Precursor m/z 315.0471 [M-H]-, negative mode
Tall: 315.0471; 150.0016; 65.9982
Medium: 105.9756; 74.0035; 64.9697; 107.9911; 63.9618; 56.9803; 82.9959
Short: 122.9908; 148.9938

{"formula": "C12H16N2O4S2", "precursor_ion": "C12H15N2O4S2-", "fragments": "150.0016 C7H4NOS-, 148.9938 C7H3NOS-, 82.9959 C4H3S-, 65.9982 C3NO-, 64.9697 HO2S-, 63.9618 O2S-", "rdbe": "6", "smiles": "CCOCCCNS(=O)(=O)c1cc(-c2ccno2)cs1", "name": "N-(3-ethoxypropyl)-4-(1,2-oxazol-5-yl)thiophene-2-sulfonamide", "instrument": "Orbitrap ID-X, MSn scans merged into one pseudo-MS2", "collision_energy": "merged NCE 20/40/45/60"}
